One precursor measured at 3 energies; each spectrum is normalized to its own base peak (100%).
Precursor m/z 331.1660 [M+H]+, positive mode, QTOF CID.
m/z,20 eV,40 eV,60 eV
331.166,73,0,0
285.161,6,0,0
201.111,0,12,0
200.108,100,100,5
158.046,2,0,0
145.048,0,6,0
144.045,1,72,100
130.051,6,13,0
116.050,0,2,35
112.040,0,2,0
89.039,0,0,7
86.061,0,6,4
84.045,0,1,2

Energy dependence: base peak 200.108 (C13H14NO+) at low CE -> 144.045 (C9H6NO+) at high CE.
- Note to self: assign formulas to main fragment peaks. 200.108 C13H14NO+; 144.045 C9H6NO+; 130.051 C5H8NO3+; 116.050 C8H6N+
- What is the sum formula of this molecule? C18H22N2O4
- Give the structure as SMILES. CC(C)Cn1cc(C(=O)N2CCOC(C(=O)O)C2)c2ccccc21
